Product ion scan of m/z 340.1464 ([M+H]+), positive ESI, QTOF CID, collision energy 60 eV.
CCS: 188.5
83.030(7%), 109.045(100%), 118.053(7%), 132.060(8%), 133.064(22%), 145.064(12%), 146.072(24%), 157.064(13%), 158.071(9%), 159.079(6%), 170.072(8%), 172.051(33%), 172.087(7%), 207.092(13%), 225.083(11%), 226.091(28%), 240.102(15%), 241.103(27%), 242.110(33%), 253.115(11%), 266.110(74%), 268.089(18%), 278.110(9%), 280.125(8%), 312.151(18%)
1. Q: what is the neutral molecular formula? C19H18FN3O2
2. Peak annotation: 266.110 C16H13FN3+, 242.110 C14H13FN3+, 226.091 C14H11FN2+, 172.051 C9H6N3O+, 109.045 C7H6F+
3. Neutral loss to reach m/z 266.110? C3H6O2
4. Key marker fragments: 109.045 = fluorobenzyl
5. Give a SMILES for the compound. O=C(Nc1ccc2[nH]c(Cc3ccccc3F)nc2c1)C1CCCO1
6. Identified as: (2S)-N-{2-[(2-fluorophenyl)methyl]-1H-1,3-benzodiazol-5-yl}oxolane-2-carboxamide
